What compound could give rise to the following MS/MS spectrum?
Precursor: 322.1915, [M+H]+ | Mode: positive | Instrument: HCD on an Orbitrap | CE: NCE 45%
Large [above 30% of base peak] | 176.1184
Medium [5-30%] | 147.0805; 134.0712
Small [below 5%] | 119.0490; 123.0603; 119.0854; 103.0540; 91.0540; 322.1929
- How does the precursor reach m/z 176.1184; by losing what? C10H10O
- Predicted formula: C20H23N3O
- Can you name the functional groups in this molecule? phenol; aniline nitrogen; benzene ring; imidazole
- Structure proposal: C=CCc1cccc(CNc2nc3ccccc3n2CCC)c1O
